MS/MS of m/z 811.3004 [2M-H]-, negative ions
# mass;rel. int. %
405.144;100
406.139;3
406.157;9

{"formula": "C23H22N2O5", "fragments": "405.144 C23H21N2O5-", "instrument": "Bruker timsTOF Pro 2", "collision_energy": "20 eV", "ccs": "271.2"}
